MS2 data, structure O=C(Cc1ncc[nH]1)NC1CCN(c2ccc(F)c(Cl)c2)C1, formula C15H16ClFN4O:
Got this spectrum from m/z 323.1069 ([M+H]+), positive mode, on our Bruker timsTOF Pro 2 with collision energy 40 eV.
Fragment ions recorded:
strong (>30%): 109.0400 [C5H5N2O+]
medium (5-30%): 198.0483 [C10H10ClFN+] 81.0453 156.0014 [C7H4ClFN+] 158.0172 [C7H6ClFN+]
weak (<5%): 196.0333 [C10H8ClFN+]
